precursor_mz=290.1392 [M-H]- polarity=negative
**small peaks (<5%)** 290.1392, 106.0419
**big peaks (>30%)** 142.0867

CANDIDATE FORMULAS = C11H22ClN5O2 (+0.9 ppm), C16H21NO4 (-2.0 ppm), C11H21F4NO3 (+2.5 ppm), C17H22FNS (+2.7 ppm), C9H18FN7O3 (+3.3 ppm); 9 CHNOPSFCl formulas within 5 ppm
FORMULA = C16H21NO4
FRAGMENTS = 142.0867 C7H12NO2-, 106.0419 C7H6O-
SMILES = COc1ccccc1CC(=O)N1CCC(CC(=O)O)CC1
INSTRUMENT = Orbitrap ID-X
COLLISION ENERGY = NCE 30%
